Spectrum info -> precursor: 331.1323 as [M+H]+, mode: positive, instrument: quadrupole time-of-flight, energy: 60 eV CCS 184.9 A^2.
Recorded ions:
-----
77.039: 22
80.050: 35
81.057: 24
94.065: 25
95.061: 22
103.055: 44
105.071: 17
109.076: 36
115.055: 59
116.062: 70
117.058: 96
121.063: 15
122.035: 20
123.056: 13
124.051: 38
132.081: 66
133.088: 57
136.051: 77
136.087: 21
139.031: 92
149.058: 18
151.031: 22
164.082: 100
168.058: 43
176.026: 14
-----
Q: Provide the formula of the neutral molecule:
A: C17H19ClN4O
Q: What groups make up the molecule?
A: urea, benzene ring, pyrazole, aryl chloride
Q: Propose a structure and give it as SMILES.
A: Cn1nc(NC(=O)N2CCc3c(Cl)cccc3C2)cc1C1CC1
